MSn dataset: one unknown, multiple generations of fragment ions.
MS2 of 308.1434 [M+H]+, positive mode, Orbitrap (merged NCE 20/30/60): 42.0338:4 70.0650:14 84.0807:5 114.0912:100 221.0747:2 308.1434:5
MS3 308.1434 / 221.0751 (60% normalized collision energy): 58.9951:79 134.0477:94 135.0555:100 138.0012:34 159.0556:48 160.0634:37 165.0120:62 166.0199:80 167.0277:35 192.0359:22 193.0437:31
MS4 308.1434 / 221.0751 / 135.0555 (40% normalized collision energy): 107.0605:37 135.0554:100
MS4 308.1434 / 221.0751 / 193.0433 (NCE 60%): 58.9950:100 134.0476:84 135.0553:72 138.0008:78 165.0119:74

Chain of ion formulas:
C15H22N3O2S+, minus C4H9NO gives C11H13N2OS+, minus C4H6S gives C7H7N2O+
C15H22N3O2S+, minus C4H9NO gives C11H13N2OS+, minus C2H4 gives C9H9N2OS+
- Elemental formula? C15H21N3O2S
- Can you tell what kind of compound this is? Organoheterocyclic compounds > Benzimidazoles
- What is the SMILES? CCOc1ccc2nc(SCCN3CCOCC3)[nH]c2c1
- What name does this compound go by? Fabomotizole
